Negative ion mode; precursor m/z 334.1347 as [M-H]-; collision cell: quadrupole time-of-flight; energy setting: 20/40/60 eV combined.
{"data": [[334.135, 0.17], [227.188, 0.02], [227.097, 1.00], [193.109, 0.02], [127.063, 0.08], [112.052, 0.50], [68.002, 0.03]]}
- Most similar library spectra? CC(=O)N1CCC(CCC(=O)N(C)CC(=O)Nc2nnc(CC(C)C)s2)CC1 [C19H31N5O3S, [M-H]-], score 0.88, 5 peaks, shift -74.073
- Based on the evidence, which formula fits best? C15H21N5O2S
- MS2 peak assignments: 227.097 C9H15N4OS-
- Precursor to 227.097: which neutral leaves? C6H5NO
- Annotation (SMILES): Cc1c[nH]cc1C(=O)N(C)CC(=O)Nc1nnc(CC(C)C)s1
